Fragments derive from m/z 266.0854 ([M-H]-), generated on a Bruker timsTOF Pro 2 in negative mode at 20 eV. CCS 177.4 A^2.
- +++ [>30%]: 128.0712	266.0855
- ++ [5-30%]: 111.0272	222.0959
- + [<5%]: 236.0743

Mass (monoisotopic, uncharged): 267.0929
Elemental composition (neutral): C13H17NO3S
State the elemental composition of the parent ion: C13H16NO3S-
Compound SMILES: CC(C(=O)N1CCC(C)(C(=O)O)C1)c1cccs1
